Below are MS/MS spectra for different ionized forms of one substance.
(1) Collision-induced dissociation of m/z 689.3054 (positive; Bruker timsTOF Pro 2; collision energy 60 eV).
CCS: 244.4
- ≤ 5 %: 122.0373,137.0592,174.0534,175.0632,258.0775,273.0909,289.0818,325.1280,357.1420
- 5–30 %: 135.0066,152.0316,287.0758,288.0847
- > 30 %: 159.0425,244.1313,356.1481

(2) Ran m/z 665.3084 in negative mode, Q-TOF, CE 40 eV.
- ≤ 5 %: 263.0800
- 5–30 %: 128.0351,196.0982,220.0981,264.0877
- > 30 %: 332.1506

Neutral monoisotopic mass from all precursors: 333.1581 from 689.3054 as [2M+Na]+, 333.1578 from 665.3084 as [2M-H]-.
FORMULA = C18H23NO5
FRAGMENTS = from the [2M+Na]+ precursor, 288.0847 C13H15NNaO5+; 244.1313 C13H19NNaO2+; 159.0425 C8H8NaO2+; 152.0316 C5H7NNaO3+; 122.0373 C7H6O2+
SMILES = COc1cccc(CNC(=O)C2CC2C(=O)O)c1OC1CCCC1
